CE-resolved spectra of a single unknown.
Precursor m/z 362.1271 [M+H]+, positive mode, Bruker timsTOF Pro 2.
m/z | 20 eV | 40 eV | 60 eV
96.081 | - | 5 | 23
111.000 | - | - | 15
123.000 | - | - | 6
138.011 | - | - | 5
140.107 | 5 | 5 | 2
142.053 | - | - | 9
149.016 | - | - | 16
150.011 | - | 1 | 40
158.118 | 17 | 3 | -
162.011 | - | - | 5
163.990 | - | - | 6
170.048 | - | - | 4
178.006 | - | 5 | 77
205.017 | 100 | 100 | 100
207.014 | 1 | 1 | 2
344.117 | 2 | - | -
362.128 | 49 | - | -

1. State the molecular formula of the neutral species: C18H20ClN3O3
2. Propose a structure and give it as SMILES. O=C(c1c[nH]nc1-c1cccc(Cl)c1)N1CCCC(CCC(=O)O)C1
3. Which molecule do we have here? 3-{1-[3-(3-chlorophenyl)-1H-pyrazole-4-carbonyl]piperidin-3-yl}propanoic acid
